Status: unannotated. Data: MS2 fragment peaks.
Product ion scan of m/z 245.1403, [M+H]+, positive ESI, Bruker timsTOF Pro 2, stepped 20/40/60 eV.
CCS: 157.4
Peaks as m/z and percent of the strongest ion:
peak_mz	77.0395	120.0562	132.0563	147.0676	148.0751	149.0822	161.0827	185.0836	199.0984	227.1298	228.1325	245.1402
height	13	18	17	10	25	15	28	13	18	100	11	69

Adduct [M+H]+ -> M = 245.1403 - 1.0073 = 244.1330 Da
For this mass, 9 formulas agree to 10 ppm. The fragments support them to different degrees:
C10H17FN4O2 -2.2 ppm, 54%
C13H16N4O +2.5 ppm, 96%
C11H21N2O2P -4.3 ppm, 81%
C12H20O5 +8.0 ppm, 74%
Top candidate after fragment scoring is C13H16N4O at +2.5 ppm with RDBE 8.
Product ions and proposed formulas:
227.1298 C13H15N4+, loss of water (H2O)
199.0984 C11H11N4+, loss of C2H6O
161.0827 C8H9N4+, loss of C5H8O
149.0822 C7H9N4+, loss of C6H8O
132.0563 C7H6N3+, loss of C6H11NO
120.0562 C6H6N3+, loss of C7H11NO
77.0395 C6H5+, loss of C7H12N4O
Solution: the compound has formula C13H16N4O and SMILES C1CC12CN(c1nccn3nc(C)cc13)CC2O.
Note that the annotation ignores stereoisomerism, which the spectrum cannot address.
